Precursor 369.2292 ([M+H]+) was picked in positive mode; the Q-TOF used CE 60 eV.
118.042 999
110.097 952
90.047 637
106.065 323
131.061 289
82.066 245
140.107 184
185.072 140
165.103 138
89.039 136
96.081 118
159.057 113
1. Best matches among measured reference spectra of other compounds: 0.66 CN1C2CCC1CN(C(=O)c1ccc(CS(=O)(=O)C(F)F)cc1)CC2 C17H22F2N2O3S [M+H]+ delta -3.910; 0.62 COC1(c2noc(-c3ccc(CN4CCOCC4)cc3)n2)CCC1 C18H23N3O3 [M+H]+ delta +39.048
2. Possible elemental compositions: C21H28N4O2 (+1.9 ppm), C11H26F2N10O2 (+3.0 ppm), C15H30F2N4O4 (-4.3 ppm), C18H32N4O2S (-7.3 ppm), C18H38ClO3P (-7.6 ppm); 41 CHNOPSFCl formulas within 10 ppm
3. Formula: C21H28N4O2
4. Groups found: tertiary amine, benzene ring, piperidine, morpholine, pyrrolidine
5. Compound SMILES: c1cc(CN2CCCC2)ccc1-c1nc(C2CN3CCCCC3CO2)no1
